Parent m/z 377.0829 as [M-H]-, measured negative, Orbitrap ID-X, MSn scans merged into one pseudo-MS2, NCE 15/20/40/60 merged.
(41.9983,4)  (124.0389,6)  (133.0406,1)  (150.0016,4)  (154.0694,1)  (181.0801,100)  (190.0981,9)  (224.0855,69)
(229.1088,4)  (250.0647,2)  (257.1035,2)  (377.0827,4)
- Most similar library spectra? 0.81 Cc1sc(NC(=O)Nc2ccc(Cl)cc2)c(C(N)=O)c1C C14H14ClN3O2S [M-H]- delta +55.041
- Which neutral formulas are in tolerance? C12H20Cl2N8S (-1.8 ppm), C16H24FO3PS2 (+3.5 ppm), C17H19ClN4O2S (-4.1 ppm), C11H17F3N2O9 (+4.1 ppm), C20H15ClN4O2 (+4.8 ppm); 77 CHNOPSFCl formulas within 5 ppm
- State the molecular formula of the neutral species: C17H19ClN4O2S
- Which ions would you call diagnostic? 41.9983 = cyanate
- Which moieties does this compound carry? amide, tertiary amine, urea, benzene ring, thiophene, aryl chloride
- SMILES: CCN1CCc2c(sc(NC(=O)Nc3ccc(Cl)cc3)c2C(N)=O)C1
- What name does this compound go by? PROTO-1
